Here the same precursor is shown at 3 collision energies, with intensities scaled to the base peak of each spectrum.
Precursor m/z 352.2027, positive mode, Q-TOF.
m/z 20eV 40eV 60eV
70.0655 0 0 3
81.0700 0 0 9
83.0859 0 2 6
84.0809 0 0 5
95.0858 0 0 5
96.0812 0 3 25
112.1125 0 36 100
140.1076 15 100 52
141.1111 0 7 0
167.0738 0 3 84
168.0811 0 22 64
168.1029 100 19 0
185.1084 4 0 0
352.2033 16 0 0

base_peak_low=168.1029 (C9H14NO2+); base_peak_high=112.1125 (C7H14N+)
{"adduct": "[M+H]+", "fragments": "168.1029 C9H14NO2+, 168.0811 C12H10N+, 167.0738 C12H9N+, 140.1076 C8H14NO+, 112.1125 C7H14N+, 96.0812 C6H10N+", "formula": "C21H25N3O2", "smiles": "O=C(CN1CCCCCCC1=O)NC(c1ccccc1)c1ccccn1"}
